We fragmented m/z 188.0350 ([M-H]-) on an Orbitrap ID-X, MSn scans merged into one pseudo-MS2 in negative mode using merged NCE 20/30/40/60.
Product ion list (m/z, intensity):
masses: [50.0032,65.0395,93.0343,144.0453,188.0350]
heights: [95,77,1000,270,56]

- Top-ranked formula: C10H7NO3
- Give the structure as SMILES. OC(=O)C(C#N)=Cc1ccc(O)cc1
- Compound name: alpha-cyano-4-hydroxycinnamic acid
